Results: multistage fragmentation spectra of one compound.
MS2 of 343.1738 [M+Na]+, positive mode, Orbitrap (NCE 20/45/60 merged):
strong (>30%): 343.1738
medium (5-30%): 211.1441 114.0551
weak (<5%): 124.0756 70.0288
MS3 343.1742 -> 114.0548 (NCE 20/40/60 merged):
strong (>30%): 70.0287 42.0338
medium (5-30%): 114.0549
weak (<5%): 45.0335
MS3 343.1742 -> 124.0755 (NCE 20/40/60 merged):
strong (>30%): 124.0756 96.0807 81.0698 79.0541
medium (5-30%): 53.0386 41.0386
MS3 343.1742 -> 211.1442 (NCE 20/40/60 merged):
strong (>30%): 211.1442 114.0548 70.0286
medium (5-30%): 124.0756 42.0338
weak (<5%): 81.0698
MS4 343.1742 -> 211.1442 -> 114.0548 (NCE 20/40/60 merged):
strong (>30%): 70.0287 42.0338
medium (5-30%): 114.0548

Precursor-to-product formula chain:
C16H24N4NaO3+ -(C11H16N3NaO)-> C5H8NO2+
C16H24N4NaO3+ -(C9H14N3NaO2)-> C7H10NO+
C16H24N4NaO3+ -(C5H5N2NaO)-> C11H19N2O2+ -(C6H11N)-> C5H8NO2+
Question: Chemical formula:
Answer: C16H24N4O3
Question: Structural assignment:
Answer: Cc1cnc(OCC2CCCN(C(=O)N3CCOCC3)C2)nc1
